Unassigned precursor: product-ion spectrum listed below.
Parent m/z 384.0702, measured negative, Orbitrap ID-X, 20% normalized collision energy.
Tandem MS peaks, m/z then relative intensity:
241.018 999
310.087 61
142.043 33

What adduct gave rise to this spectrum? [M-H]-. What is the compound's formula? C16H15N7OS2. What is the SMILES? CC(C)c1nnc(NC(=O)CSc2nnc3c(n2)[nH]c2ccccc23)s1.
